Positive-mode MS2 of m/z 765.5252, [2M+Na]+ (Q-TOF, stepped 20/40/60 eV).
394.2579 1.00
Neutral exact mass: 371.2685. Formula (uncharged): C21H33N5O. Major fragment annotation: 394.2579 C21H33N5NaO+.
